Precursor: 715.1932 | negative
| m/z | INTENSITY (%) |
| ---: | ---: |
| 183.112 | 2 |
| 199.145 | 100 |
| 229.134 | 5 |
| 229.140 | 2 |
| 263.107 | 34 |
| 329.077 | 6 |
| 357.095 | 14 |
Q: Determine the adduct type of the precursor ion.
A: [2M-H]-
Q: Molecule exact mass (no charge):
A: 358.1010
Q: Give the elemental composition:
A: C12H20F2N2O6S
Q: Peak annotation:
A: 263.107 C10H19N2O4S-; 199.145 C10H19N2O2-
Q: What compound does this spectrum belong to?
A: 2-{[(1-difluoromethanesulfonylpiperidin-4-yl)methyl]carbamoyl}-2-methoxy-2-methylacetic acid
Q: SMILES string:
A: COC(C)(C(=O)O)C(=O)NCC1CCN(S(=O)(=O)C(F)F)CC1
Q: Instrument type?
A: Bruker timsTOF Pro 2
Q: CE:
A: 40 eV
Q: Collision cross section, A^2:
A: 239.2
